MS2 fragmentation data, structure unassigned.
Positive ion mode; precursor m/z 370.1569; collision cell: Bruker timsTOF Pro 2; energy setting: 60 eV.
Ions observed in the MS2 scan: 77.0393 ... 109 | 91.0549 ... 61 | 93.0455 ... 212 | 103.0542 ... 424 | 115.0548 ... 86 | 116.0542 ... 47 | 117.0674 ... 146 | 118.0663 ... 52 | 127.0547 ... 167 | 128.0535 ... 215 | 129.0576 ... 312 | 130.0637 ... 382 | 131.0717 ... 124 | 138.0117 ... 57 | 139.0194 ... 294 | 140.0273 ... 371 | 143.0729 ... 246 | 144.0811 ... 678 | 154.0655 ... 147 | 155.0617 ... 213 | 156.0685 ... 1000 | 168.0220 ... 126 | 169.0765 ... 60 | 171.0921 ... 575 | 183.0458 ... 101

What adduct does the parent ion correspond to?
[M+H]+
Molecular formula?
C20H20FN3O3
Structure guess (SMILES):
COc1ccc(F)c(C(=O)NC(C)c2ccccc2-n2cccn2)c1OC
